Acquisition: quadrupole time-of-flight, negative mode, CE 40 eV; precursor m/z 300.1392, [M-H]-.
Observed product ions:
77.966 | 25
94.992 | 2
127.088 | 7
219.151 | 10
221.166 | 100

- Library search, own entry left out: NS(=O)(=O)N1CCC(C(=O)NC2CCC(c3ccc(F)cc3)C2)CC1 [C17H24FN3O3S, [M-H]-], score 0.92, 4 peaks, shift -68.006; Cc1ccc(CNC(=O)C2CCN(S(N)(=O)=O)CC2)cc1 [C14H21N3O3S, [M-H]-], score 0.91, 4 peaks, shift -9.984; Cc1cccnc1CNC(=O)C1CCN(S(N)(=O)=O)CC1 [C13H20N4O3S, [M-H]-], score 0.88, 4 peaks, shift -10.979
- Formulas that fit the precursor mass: C13H23N3O3S (+1.5 ppm), C16H19F4N (+3.7 ppm), C9H22F2N5O2P (-4.8 ppm), C13H23F4NS (-7.5 ppm), C12H26Cl2FN3 (-7.7 ppm); 28 CHNOPSFCl formulas within 10 ppm
- Chemical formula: C13H23N3O3S
- Write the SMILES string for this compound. NS(=O)(=O)N1CCC(C(=O)NC(C2CC2)C2CC2)CC1
